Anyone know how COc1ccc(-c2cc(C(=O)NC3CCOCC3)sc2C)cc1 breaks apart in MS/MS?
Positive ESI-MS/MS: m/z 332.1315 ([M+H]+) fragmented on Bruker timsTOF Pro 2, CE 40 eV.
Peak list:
146.0738 (8)
159.0814 (18)
172.0349 (3) <C11H8S+>
188.0296 (6) <C11H8OS+>
203.0534 (11) <C12H11OS+>
216.0245 (4) <C12H8O2S+>
231.0481 (100) <C13H11O2S+>
